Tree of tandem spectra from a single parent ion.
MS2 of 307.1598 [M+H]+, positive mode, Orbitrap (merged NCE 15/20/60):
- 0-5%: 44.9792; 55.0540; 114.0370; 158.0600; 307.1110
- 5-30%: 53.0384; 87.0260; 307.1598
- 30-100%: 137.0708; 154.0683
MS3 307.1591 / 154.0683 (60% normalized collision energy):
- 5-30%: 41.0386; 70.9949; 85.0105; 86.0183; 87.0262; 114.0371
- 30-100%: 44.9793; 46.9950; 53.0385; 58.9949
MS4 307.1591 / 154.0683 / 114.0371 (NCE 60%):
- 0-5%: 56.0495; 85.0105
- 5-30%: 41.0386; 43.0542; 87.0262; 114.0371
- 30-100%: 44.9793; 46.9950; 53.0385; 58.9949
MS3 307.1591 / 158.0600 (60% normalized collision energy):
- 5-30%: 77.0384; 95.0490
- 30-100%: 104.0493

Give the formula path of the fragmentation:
C15H23N4OS+, minus C7H11N3O gives C8H12NS+, minus C3H4 gives C5H8NS+
formula	C15H22N4OS
smiles	N(C(=O)c1c(C)nn(C)c1C)C(C)(C)c1nc(C)c(C)s1
name	N-[2-(4,5-dimethyl-1,3-thiazol-2-yl)propan-2-yl]-1,3,5-trimethyl-1H-pyrazole-4-carboxamide
